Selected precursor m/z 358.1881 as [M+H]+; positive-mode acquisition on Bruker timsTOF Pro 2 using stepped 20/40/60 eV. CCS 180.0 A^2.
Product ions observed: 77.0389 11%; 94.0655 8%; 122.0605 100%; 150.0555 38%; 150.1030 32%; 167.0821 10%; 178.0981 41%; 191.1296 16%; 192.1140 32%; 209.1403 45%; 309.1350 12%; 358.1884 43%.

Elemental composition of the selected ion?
C18H24N5O3+
Which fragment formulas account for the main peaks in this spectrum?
209.1403 C10H17N4O+, 192.1140 C10H14N3O+, 178.0981 C9H12N3O+, 150.0555 C8H8NO2+, 122.0605 C7H8NO+
Which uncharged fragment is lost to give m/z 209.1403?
C8H7NO2
Formula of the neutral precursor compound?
C18H23N5O3
Annotation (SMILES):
COc1cccc(CC(=O)NC2CCC(=O)N(C)C2c2ccnn2C)n1
